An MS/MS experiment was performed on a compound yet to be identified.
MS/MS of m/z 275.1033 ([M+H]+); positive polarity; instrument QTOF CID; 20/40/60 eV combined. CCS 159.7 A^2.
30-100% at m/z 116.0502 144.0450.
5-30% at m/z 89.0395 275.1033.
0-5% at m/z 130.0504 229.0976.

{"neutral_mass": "274.0954", "precursor_ion": "C14H15N2O4+", "formula": "C14H14N2O4", "rdbe": "9", "groups": "carboxylic acid, amide, benzene ring, indole, morpholine", "smiles": "C1CN(C(=O)c2ccc3[nH]ccc3c2)CC(C(=O)O)O1", "name": "4-(1H-indole-5-carbonyl)morpholine-2-carboxylic acid"}
